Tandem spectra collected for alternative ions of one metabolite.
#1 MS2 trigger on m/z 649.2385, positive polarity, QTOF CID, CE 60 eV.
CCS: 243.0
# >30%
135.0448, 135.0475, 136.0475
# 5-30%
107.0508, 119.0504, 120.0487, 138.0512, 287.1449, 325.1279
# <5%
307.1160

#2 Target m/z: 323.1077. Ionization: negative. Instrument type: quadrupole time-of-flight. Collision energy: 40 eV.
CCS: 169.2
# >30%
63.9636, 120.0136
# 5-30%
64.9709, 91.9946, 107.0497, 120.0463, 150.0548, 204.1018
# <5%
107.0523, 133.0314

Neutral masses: 324.1156 from 649.2385 as [2M+H]+, 324.1150 from 323.1077 as [M-H]-.
- What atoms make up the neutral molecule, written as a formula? C15H20N2O4S
- Give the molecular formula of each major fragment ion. from the [2M+H]+ precursor, 135.0448 C8H7O2+; 120.0487 C4H10NOS+; 119.0504 C8H7O+; 107.0508 C7H7O+
- Putative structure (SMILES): O=C(c1cccc(CO)c1)N1CCC(S(=O)(=O)NC2CC2)C1
